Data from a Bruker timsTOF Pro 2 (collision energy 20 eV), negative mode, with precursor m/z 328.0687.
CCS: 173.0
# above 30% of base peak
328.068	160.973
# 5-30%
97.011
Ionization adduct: [M-H]-. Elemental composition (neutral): C14H19NO4S2. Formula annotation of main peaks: 160.973 C5H5O2S2-; 97.011 C5H5S-. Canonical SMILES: Cc1csc(S(=O)(=O)N2C(C(=O)O)CC3CCCCC32)c1.
